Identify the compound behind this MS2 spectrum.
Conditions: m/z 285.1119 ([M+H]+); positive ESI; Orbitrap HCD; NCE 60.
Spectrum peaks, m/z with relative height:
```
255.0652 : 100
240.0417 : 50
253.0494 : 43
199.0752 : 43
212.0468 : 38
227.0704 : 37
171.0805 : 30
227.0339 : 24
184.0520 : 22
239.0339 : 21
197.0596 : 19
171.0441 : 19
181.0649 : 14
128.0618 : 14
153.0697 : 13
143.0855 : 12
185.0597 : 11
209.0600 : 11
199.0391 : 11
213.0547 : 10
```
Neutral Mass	284.1049
Precursor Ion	C17H17O4+
Fragments	255.0652 C15H11O4+, 240.0417 C14H8O4+, 227.0704 C14H11O3+, 212.0468 C13H8O3+, 199.0752 C13H11O2+, 197.0596 C13H9O2+, 181.0649 C13H9O+, 171.0441 C11H7O2+
Neutral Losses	C4H8O2 (C4H8O2) to 197.0596
Formula	C17H16O4
Rdbe	10
Class	Coumarins and derivatives / Furanocoumarins
Groups	methoxy; benzene ring; furan
Name	Furopinnarin
Smiles	C=CC(C)(C)c1c2occc2c(OC)c2ccc(=O)oc12
